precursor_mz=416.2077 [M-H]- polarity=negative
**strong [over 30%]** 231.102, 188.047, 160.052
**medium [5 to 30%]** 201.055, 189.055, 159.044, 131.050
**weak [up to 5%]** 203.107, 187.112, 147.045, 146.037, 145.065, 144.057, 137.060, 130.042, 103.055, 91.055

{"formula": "C23H31NO6", "precursor_ion": "C23H30NO6-", "rdbe": "9", "groups": "carboxylic acid, amide, benzene ring", "name": "EiM07-16987", "smiles": "CCCCc1cc(=O)oc2c(C)c(OC(C)C(=O)NC(CC(C)C)C(=O)O)ccc12", "instrument": "Orbitrap ID-X, MSn scans merged into one pseudo-MS2", "collision_energy": "merged NCE 20/30/40/60"}
